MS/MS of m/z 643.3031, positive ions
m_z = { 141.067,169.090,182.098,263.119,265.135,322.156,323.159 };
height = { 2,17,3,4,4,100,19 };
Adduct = [2M+H]+
Formula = C19H19N3O2
Fragments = 322.156 C19H20N3O2+, 182.098 C13H12N+, 169.090 C12H11N+
Smiles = Cn1c(CNc2ccc(-c3ccccc3)cc2)cc(=O)n(C)c1=O
Instrument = Bruker timsTOF Pro 2
Collision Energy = stepped 20/40/60 eV
Ccs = 230.7
